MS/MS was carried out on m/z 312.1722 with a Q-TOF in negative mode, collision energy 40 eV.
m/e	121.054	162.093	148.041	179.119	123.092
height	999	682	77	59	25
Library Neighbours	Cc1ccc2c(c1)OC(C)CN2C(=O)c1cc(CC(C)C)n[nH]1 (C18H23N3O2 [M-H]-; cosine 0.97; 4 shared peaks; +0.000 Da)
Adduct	[M-H]-
Neutral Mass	313.1790
Formula	C18H23N3O2
Fragments	162.093 C10H12NO-; 148.041 C8H6NO2-; 121.054 C7H7NO-
Smiles	Cc1ccc2c(c1)OC(C)CN2C(=O)c1cc(C(C)(C)C)n[nH]1
